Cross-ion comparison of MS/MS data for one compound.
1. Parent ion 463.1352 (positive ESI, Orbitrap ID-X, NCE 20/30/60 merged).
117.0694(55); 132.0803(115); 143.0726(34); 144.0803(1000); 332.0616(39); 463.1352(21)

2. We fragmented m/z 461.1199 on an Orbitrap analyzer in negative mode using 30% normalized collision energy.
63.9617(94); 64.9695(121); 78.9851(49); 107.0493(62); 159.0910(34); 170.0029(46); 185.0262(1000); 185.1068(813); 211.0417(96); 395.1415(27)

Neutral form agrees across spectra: 462.1279 from 463.1352 as [M+H]+, 462.1272 from 461.1199 as [M-H]-.
1. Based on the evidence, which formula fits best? C22H26N2O5S2
2. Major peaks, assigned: from the [M+H]+ precursor, 332.0616 C13H18NO5S2+, 144.0803 C10H10N+, 143.0726 C10H9N+, 132.0803 C9H10N+
3. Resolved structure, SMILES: COc1ccc(S(=O)(=O)C2CS(=O)(=O)CC2NCCc2c[nH]c3ccccc23)cc1C
